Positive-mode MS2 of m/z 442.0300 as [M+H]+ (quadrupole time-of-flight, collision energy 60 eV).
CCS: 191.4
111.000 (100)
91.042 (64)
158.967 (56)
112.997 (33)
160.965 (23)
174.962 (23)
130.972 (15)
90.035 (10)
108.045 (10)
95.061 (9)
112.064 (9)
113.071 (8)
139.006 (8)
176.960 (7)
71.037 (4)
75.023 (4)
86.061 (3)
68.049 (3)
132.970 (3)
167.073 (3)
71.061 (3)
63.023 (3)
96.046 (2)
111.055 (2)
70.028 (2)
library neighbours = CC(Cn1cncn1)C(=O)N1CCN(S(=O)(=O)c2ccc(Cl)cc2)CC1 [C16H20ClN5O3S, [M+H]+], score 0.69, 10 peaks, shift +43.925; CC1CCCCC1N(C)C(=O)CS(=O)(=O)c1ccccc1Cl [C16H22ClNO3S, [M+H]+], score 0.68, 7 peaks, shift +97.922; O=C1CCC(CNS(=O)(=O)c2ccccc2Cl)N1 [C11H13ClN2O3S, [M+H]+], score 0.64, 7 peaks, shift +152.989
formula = C17H16ClN3O5S2
precursor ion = C17H17ClN3O5S2+
fragments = 158.967 C6H4ClOS+, 111.000 C6H4Cl+, 95.061 C5H7N2+, 91.042 C6H5N+, 90.035 C6H4N+
groups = aniline nitrogen; sulfonamide; benzene ring; aryl chloride
smiles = Cc1noc(NS(=O)(=O)c2ccc(NS(=O)(=O)c3ccc(Cl)cc3)cc2)c1C
